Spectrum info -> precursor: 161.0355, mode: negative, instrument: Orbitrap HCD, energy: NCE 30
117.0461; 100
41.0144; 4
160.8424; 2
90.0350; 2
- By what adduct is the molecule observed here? [M-H]-
- Exact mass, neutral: 162.0429
- Candidate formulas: C8H6N2O2 (-0.9 ppm)
- Give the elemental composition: C8H6N2O2
- Which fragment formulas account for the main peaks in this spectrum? 117.0461 C7H5N2-
- Which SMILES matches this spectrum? O=C(O)c1ccc2cncn2c1
